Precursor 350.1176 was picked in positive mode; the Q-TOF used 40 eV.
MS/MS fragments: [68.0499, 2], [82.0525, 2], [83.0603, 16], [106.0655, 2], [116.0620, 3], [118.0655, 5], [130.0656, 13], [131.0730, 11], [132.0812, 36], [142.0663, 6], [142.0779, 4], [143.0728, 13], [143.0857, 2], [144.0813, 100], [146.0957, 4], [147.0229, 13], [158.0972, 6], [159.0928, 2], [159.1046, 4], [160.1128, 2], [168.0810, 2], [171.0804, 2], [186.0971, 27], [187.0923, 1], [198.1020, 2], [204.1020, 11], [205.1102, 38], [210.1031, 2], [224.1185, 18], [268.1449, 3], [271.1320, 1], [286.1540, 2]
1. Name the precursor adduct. [M+H]+
2. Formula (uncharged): C16H19N3O4S
3. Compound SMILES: c1(S(=O)(=O)N2CC(CCC(=O)O)Cc3ccccc32)ccnn1C
